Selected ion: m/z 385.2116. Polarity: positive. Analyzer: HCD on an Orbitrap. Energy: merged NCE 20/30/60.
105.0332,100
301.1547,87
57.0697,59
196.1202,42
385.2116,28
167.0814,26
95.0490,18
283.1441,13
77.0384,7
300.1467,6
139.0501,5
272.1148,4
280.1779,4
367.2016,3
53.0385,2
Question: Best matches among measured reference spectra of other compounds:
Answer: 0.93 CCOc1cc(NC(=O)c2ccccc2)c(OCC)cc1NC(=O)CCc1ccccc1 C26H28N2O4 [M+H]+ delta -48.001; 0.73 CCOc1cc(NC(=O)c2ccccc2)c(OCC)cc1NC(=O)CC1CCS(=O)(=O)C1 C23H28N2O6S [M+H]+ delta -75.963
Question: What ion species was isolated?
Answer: [M+H]+
Question: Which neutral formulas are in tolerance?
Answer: C19H32ClF3O2 (+0.1 ppm), C18H32F3O3P (+0.5 ppm), C22H28N2O4 (-1.5 ppm), C15H33FN4O2S2 (+3.7 ppm), C19H29FN2O5 (-4.5 ppm); 30 CHNOPSFCl formulas within 5 ppm
Question: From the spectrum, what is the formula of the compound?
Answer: C22H28N2O4
Question: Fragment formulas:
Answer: 301.1547 C17H21N2O3+, 283.1441 C17H19N2O2+, 196.1202 C10H16N2O2+, 105.0332 C7H5O+, 57.0697 C4H9+
Question: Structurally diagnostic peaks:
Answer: 105.0332 = benzoyl; 77.0384 = phenyl; 57.0697 = butyl cation
Question: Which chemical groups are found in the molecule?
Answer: amide; benzene ring
Question: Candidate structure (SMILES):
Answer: O=C(Nc1cc(OCC)c(NC(=O)C(C)(C)C)cc1OCC)c1ccccc1
